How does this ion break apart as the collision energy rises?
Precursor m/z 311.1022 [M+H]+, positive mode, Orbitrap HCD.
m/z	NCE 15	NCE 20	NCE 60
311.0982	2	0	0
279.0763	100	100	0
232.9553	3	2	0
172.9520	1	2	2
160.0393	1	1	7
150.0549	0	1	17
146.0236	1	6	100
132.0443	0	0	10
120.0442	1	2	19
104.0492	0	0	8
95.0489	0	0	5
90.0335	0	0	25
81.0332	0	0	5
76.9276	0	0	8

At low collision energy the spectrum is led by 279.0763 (C16H11N2O3+); at high energy, 146.0236 (C8H4NO2+) takes over.
- Determine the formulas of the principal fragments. 279.0763 C16H11N2O3+, 150.0549 C8H8NO2+, 146.0236 C8H4NO2+, 132.0443 C8H6NO+, 120.0442 C7H6NO+, 90.0335 C6H4N+
- Molecular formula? C17H14N2O4
- What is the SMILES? COC(=O)c1ccccc1NC(=O)Cc1noc2ccccc12
